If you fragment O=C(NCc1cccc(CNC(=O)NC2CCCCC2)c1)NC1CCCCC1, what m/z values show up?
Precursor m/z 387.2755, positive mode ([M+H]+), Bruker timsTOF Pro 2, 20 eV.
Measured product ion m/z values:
100.1113 6 C6H14N+
245.1655 66 C15H21N2O+
262.1917 100 C15H24N3O+
289.0765 4
387.2735 4 C22H35N4O2+
CCS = 197.6
